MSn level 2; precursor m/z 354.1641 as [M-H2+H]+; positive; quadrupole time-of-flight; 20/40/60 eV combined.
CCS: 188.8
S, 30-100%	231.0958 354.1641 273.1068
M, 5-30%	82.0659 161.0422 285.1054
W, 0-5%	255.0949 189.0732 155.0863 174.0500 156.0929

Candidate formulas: C20H25N3OS (+1.8 ppm), C22H23F2NO (-6.5 ppm), C16H31ClFNO2S (-6.6 ppm); 48 CHNOPSFCl formulas within 10 ppm
Assigned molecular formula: C20H25N3OS
Composition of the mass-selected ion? C20H24N3OS+
Write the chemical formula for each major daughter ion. 285.1054 C16H17N2OS+; 273.1068 C15H17N2OS+; 255.0949 C15H15N2S+; 231.0958 C13H15N2S+; 82.0659 C5H8N+
Groups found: amide, secondary amine, benzene ring, pyrrolidine, thiazole
Tentative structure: Cc1sc(NC(=O)CCC2CCNC2)nc1-c1ccc2c(c1)CCC2
